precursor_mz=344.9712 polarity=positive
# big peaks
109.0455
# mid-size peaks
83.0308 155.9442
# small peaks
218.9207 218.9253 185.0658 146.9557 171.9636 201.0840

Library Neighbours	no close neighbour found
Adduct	[M+H]+
Formula	C12H10BrFN2O2S
Fragments	155.9442 C5H3BrN+; 109.0455 C7H6F+
Diagnostic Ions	109.0455 = fluorobenzyl
Smiles	O=S(=O)(Cc1cccc(F)c1)Nc1ccc(Br)cn1
Instrument	Bruker timsTOF Pro 2
Collision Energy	40 eV
Ccs	158.8
